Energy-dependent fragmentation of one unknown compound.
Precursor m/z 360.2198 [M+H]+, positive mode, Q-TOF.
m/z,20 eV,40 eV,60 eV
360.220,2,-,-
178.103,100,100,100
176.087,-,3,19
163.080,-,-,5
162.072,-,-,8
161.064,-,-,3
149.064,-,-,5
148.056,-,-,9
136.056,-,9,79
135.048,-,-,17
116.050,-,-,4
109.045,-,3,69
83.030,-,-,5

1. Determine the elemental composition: C19H26FN5O
2. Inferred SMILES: OC1CC(c2nnc[nH]2)CC1CNCc1c(F)cccc1N1CCCC1
